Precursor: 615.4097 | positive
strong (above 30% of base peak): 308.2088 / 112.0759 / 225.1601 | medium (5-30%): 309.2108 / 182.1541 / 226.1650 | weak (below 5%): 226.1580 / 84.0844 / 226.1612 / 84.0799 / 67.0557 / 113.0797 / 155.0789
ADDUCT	[2M+H]+
FORMULA	C15H25N5O2
FRAGMENTS	308.2088 C15H26N5O2+; 225.1601 C12H21N2O2+; 182.1541 C11H20NO+; 112.0759 C6H10NO+
SMILES	CC(C)C(C)NC(=O)C1CCN(C(=O)Nc2cn[nH]c2)CC1
NAME	N4-(3-methylbutan-2-yl)-N1-(1H-pyrazol-4-yl)piperidine-1,4-dicarboxamide
INSTRUMENT	Bruker timsTOF Pro 2
COLLISION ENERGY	stepped 20/40/60 eV
CCS	257.9
